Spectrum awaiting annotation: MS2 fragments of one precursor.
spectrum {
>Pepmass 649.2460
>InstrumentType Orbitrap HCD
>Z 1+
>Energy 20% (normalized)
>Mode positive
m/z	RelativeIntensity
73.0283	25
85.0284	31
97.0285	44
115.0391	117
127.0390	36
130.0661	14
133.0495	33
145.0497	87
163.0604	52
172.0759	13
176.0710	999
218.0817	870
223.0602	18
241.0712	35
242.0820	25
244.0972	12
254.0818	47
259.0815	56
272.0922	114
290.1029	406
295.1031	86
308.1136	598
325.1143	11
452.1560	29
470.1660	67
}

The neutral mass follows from [M+NH4]+ as 649.2460 - 18.0338 = 631.2122 Da.
Candidates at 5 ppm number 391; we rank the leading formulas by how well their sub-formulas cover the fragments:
C29H32ClF2N7O5 0.0 ppm, 100%
C23H38N9O6PS2 -0.4 ppm, 100%
C31H38ClN3O7S +0.4 ppm, 100%
C26H35F2N5O9S -0.3 ppm, 99%
C27H37NO16 +1.5 ppm, 98%
Tied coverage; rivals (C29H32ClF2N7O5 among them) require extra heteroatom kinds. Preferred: C27H37NO16, +1.5 ppm, RDBE 10.
Product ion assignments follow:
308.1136 C15H18NO6+, loss of C12H23NO10
290.1029 C15H16NO5+, loss of C12H25NO11
218.0817 C12H12NO3+, loss of C15H29NO13
176.0710 C10H10NO2+, loss of C17H31NO14
115.0391 C5H7O3+, loss of C22H34N2O13
Fragmentation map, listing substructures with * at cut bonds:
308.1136 *OC1COC(n2cc(CC(=O)O)c3ccccc32)C(O*)C1O
218.0817 *COC(*)n1cc(CC(=O)O)c2ccccc21
176.0710 *n1cc(CC(=O)O)c2ccccc21
Candidate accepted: O=C(O)Cc1cn(C2OCC(OC3OC(CO)C(O)C(O)C3O)C(O)C2OC2OC(CO)C(O)C(O)C2O)c2ccccc12, C27H37NO16.
